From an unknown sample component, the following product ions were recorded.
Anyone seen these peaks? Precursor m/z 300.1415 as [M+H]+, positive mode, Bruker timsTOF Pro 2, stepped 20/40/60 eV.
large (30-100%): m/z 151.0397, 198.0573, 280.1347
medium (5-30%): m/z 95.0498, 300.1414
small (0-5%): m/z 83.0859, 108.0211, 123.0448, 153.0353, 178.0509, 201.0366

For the [M+H]+ case the neutral comes to 300.1415 - 1.0073 = 299.1342 Da.
Against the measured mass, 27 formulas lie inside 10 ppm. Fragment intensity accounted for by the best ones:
C8H19F2N7OS +0.8 ppm, 98%
C15H19F2NO3 +3.1 ppm, 100%
C9H20F2N5O2P +6.5 ppm, 99%
Since C15H19F2NO3 explains more fragment intensity than any rival, it was chosen (+3.1 ppm, RDBE 6).
Explaining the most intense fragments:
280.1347 C15H19FNO3+, loss of hydrogen fluoride (FH)
198.0573 C9H9FNO3+, loss of C6H11F
151.0397 C8H7O3+, loss of C7H13F2N
Rough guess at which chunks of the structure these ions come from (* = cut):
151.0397 *Oc1cc(OC)ccc1C(*)=O
The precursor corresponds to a C15H19F2NO3 species with structure COc1ccc(C(=O)NCC2(C)CCC2)c(OC(F)F)c1.
